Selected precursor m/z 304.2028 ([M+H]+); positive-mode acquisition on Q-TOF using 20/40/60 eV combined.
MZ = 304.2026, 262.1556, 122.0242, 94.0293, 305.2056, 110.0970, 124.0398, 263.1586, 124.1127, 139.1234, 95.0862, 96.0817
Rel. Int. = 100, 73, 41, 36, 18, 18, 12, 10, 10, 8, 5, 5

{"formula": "C17H25N3O2", "groups": "amide, secondary amine, pyridine, piperidine, pyrrolidine", "smiles": "CC(C)Oc1cncc(C(=O)N2CCC3(CCCNC3)C2)c1"}
